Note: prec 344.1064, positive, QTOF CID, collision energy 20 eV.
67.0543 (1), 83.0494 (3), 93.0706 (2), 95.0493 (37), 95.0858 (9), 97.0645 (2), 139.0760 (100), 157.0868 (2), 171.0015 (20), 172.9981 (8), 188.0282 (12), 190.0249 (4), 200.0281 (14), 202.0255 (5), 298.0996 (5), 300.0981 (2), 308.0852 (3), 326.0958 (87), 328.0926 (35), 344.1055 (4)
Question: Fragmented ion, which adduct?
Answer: [M+H]+
Question: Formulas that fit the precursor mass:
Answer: C16H19ClFNO4 (+1.3 ppm), C8H17F4N3O7 (-3.3 ppm), C11H19F2N3O5S (-6.5 ppm); 75 CHNOPSFCl formulas within 10 ppm
Question: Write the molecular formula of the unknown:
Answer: C16H19ClFNO4
Question: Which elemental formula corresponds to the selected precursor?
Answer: C16H20ClFNO4+
Question: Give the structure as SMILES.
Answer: C(=O)(O)C(CNC(=O)c1ccc(C)c(Cl)c1F)C1CCOCC1
